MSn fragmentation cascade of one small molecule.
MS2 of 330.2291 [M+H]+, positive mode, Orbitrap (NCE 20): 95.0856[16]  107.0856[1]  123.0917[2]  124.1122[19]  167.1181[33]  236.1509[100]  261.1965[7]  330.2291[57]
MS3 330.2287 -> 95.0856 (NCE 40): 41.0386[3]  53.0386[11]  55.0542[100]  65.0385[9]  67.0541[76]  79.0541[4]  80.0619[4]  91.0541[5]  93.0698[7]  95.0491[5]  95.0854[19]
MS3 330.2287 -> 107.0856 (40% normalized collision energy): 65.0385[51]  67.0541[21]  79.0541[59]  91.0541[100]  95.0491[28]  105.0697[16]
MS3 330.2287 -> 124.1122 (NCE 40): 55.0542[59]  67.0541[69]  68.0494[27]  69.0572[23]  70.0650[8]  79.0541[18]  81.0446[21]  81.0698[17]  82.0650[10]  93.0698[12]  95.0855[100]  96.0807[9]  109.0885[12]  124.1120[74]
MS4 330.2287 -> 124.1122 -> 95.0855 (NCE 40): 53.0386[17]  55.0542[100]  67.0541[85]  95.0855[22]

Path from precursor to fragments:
C18H28N5O+ -(C11H17N5O)-> C7H11+
C18H28N5O+ -(C10H17N5O)-> C8H11+
C18H28N5O+ -(C10H14N4O)-> C8H14N+ -(CH3N)-> C7H11+
Formula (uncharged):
C18H27N5O
What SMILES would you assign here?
O=C(NC1CCCC12CC2)N1CC(Cn2cnnc2)C2(CCC2)C1
